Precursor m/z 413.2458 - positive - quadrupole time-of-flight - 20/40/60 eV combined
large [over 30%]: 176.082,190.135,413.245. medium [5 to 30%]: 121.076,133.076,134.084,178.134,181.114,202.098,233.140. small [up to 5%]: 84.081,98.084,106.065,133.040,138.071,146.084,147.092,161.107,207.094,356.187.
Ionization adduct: [M+H]+. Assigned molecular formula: C22H29FN6O. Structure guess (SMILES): CN1CCN(c2ccc(CNC(=O)N3CCN(c4ccccc4F)CC3)cn2)CC1.
